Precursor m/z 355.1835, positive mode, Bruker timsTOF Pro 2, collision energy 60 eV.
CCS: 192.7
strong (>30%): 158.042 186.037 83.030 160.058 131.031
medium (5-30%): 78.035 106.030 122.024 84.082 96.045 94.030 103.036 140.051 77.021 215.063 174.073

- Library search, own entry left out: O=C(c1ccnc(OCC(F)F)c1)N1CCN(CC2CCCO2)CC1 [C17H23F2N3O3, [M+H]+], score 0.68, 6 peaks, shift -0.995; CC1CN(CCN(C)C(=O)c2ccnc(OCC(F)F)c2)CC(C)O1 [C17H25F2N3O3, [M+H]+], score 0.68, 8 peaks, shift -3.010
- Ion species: [M+H]+
- Elemental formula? C18H24F2N2O3
- Fragmentation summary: 186.037 C8H6F2NO2+; 160.058 C7H8F2NO+; 158.042 C7H6F2NO+; 84.082 C5H10N+; 83.030 C2H5F2O+
- Diagnostic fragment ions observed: 84.082 = tetrahydropyridinium (piperidine type)
- What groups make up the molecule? amide, pyridine, piperidine
- Resolved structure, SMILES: O=C(c1ccnc(OCC(F)F)c1)N1CCC(OC2CCCC2)CC1
